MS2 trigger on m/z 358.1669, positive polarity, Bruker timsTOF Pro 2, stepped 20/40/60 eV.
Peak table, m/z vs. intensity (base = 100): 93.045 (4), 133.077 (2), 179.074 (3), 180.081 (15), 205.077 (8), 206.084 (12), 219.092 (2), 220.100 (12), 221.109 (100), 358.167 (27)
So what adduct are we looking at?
[M+H]+
Formula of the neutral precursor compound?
C21H19N5O
Annotated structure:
Cc1nccc(C(=O)NC(c2ccccc2)c2nc3ccccc3n2C)n1
What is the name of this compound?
2-methyl-N-[(1-methyl-1H-1,3-benzodiazol-2-yl)(phenyl)methyl]pyrimidine-4-carboxamide
